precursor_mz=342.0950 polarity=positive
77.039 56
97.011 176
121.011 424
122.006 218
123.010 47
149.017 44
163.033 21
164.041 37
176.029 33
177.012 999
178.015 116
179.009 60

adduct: [M+H]+
candidate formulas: C9H20ClF3N3O3P (-1.7 ppm), C14H19N3O3S2 (+2.8 ppm), C18H15NO6 (-6.5 ppm), C14H11F4N5O (-6.6 ppm), C14H13F6NO2 (+7.8 ppm); 83 CHNOPSFCl formulas within 10 ppm
formula: C14H19N3O3S2
smiles: CC(C)(C)S(=O)(=O)CCNC(=O)c1cc(-c2cccs2)n[nH]1
instrument: Bruker timsTOF Pro 2
collision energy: 60 eV
ccs: 181.3
